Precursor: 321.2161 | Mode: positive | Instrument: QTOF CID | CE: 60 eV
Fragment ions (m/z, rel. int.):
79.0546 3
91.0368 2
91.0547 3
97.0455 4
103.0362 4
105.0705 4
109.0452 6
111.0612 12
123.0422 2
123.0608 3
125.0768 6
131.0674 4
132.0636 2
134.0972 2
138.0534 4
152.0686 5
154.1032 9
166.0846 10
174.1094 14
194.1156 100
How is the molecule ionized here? [M+H]+
What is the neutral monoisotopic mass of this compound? 320.2075
What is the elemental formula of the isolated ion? C16H28F3N2O+
Exercise: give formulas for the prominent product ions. 194.1156 C9H15F3N+, 174.1094 C9H14F2N+, 166.0846 C7H11F3N+
What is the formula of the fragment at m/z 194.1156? C9H15F3N+
The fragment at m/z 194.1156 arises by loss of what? C7H13NO
Formula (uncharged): C16H27F3N2O
RDB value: 3
Substructures: amide, tertiary amine, piperidine, trifluoromethyl
Enter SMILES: CC1(C)CN(CC(=O)NC2CCCCC2)CCC1C(F)(F)F
